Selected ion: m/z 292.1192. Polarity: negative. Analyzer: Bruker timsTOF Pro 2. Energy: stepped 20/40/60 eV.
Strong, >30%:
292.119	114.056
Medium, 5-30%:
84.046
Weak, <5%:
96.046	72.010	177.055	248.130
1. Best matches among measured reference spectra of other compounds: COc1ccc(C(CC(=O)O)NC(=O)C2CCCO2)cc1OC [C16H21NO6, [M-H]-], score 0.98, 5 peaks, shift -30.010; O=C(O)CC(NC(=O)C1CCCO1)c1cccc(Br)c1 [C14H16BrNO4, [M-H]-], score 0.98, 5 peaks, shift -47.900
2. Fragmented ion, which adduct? [M-H]-
3. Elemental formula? C15H19NO5
4. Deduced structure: COc1ccc(C(CC(=O)O)NC(=O)C2CCCO2)cc1
